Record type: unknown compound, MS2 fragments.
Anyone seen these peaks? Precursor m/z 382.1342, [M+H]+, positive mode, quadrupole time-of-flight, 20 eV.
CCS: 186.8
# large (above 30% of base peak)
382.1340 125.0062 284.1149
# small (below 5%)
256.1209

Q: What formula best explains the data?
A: C19H19N5O2S
Q: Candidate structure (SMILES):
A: Cc1csc(C(=O)N2CC3CCCC3(c3nc(-c4cnccn4)no3)C2)c1
